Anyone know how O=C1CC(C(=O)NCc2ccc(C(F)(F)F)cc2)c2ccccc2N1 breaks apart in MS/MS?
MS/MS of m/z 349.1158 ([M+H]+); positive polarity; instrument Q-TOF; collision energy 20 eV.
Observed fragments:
major, above 30% of base peak: 146.0606; 159.0421 [C8H6F3+]; 329.1101 [C18H15F2N2O2+] | moderate, 5-30%: 155.0548; 174.0551 [C10H8NO2+]; 176.0688 [C8H9F3N+]; 301.1147 [C17H15F2N2O+]; 304.0957 [C17H13F3NO+]; 349.1161 [C18H16F3N2O2+] | minor, below 5%: 128.0505; 156.0612 [C8H8F2N+]; 222.0392; 332.0901 [C18H13F3NO2+]
